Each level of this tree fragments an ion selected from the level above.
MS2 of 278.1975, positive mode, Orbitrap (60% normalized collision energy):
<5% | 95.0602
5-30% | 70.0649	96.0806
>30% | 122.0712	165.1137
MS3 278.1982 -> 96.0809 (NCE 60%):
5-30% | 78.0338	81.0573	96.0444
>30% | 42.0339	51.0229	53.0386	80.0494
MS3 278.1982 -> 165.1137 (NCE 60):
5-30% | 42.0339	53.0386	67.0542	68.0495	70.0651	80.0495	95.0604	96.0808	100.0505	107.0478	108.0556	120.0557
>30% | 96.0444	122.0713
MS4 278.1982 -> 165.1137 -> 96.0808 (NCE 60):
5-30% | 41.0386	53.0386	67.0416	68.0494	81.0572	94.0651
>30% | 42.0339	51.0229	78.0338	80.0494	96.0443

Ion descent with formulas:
C14H24N5O+ -(C8H14N4O)-> C6H10N+
C14H24N5O+ -(C6H11NO)-> C8H13N4+ -(C2H3N3)-> C6H10N+
ADDUCT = [M+H]+
FORMULA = C14H23N5O
SMILES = O=C(CN1CCC(c2ncn[nH]2)CC1)N1CCCCC1
